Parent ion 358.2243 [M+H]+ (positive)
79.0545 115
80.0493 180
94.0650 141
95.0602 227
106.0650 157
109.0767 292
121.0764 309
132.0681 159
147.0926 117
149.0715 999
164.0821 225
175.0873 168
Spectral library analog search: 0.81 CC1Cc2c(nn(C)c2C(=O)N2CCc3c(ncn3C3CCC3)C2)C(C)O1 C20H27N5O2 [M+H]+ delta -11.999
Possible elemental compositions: C14H30F3N5S (-1.1 ppm), C19H27N5O2 (+1.5 ppm), C12H32FN7S2 (+7.2 ppm), C16H31N5O2S (-7.9 ppm); 30 CHNOPSFCl formulas within 10 ppm
State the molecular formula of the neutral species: C19H27N5O2
Identify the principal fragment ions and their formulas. 164.0821 C8H10N3O+; 149.0715 C8H9N2O+; 121.0764 C7H9N2+; 109.0767 C6H9N2+; 95.0602 C5H7N2+
2D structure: CC1Cc2c(nn(C)c2C(=O)N2CCC(c3cncn3C)CC2)C(C)O1
Instrument: Bruker timsTOF Pro 2
CE: 60 eV
CCS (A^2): 198.7
